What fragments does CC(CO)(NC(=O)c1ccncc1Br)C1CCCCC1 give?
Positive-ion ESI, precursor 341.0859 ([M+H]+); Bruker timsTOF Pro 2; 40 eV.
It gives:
200.966 | 100 = C6H6BrN2O+
157.960 | 36 = C5H5BrN+
172.971 | 5 = C5H6BrN2+
79.042 | 4 = C5H5N+
78.034 | 2 = C5H4N+
183.939 | 2 = C6H3BrNO+
